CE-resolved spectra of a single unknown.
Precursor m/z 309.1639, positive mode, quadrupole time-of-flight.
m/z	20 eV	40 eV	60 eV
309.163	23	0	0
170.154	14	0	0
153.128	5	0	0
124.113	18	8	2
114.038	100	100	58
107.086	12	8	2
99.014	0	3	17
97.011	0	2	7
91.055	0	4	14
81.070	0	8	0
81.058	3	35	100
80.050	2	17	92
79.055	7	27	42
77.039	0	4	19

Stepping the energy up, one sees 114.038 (C5H8NS+) lose its lead to 81.058 (C5H7N+).
1. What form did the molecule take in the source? [M+H]+
2. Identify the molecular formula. C16H24N2O2S
3. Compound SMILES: CCOC1CC(NC(=O)Nc2cscc2C)C12CCCC2
